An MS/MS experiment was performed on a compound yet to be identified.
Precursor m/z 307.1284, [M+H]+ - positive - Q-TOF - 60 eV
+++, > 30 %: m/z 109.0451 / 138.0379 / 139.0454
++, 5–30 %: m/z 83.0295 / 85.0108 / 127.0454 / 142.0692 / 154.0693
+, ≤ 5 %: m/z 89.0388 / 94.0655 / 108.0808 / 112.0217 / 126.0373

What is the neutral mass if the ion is [M+H]+? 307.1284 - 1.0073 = 306.1211 Da.
Formula: C16H19FN2OS, +3.0 ppm, RDBE 8 (one of 41 candidates at 10 ppm).
My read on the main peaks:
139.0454 C7H9NS+, loss of C9H11FNO
127.0454 C6H9NS+, loss of C10H11FNO
126.0373 C6H8NS+, loss of C10H12FNO
109.0451 C7H6F+, loss of C9H14N2OS; fluorobenzyl
Interpreted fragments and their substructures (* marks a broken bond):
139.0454 *Cc1csc(C(C)C)n1
127.0454 *c1csc(C(C)C)n1
126.0373 *c1csc(C(C)C)n1
109.0451 *Cc1ccc(F)cc1
Identified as C(CNC(=O)Cc1ccc(F)cc1)c1csc(C(C)C)n1 (molecular formula C16H19FN2OS).
